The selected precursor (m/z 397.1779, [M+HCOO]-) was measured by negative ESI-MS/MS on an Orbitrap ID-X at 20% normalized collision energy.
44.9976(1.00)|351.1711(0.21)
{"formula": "C21H24N2O3", "precursor_ion": "C22H25N2O5-", "fragments": "351.1711 C21H23N2O3-", "smiles": "COc1ccc(N2CC(CNC(=O)c3ccc(C)c(C)c3)CC2=O)cc1"}
